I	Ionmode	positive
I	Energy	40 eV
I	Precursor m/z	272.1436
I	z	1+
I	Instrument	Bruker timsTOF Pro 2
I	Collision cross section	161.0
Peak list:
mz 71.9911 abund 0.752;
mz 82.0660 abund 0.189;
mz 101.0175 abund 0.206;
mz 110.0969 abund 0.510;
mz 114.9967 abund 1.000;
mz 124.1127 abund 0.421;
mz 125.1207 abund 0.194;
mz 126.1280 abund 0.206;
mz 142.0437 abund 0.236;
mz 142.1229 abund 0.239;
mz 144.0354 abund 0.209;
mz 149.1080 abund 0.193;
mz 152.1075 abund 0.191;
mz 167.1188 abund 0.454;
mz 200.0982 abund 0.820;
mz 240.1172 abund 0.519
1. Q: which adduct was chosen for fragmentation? [M+H]+
2. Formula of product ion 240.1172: C11H18N3OS+
3. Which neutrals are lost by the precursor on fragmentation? CH4O (methanol) to 240.1172
4. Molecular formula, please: C12H21N3O2S
5. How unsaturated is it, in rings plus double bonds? 4
6. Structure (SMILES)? COCc1nsc(N2CCC(O)CC(C)(C)C2)n1
